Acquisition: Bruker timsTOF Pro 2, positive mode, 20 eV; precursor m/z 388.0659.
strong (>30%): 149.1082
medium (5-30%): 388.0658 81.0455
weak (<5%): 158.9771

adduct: [M+H]+
neutral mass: 387.0575
formula: C16H19Cl2N3O2S
smiles: O=S(=O)(Cc1c(Cl)cccc1Cl)NCc1ccn(C2CCCC2)n1
